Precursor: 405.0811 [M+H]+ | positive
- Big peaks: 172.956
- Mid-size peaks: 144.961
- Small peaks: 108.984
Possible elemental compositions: C17H22Cl2N2O3S (+2.5 ppm), C13H26ClN2O4PS2 (-5.4 ppm), C9H14F6N4O7 (-7.0 ppm); 240 CHNOPSFCl formulas within 10 ppm. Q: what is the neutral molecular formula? C17H22Cl2N2O3S. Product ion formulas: 144.961 C6H3Cl2+. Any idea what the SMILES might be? CC(CCS(C)=O)NC(=O)C1CCCN1C(=O)c1cc(Cl)cc(Cl)c1. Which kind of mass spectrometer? Bruker timsTOF Pro 2. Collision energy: 60 eV. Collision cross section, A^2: 192.8.
